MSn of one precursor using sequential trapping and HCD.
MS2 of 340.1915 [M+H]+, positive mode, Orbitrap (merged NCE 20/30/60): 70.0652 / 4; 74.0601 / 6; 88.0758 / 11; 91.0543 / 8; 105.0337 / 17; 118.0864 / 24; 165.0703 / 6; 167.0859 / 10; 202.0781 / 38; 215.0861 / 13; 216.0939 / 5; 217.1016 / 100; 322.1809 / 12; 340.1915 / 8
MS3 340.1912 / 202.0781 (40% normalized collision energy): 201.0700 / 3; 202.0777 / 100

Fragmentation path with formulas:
C21H26NO3+, minus C5H16NO3 gives C16H10+
Q: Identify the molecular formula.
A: C21H25NO3
Q: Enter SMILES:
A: OCCN(CC#CCC(O)(c1ccccc1)c1ccccc1)CCO
Q: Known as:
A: 5-[bis(2-hydroxyethyl)amino]-1,1-diphenylpent-3-yn-1-ol
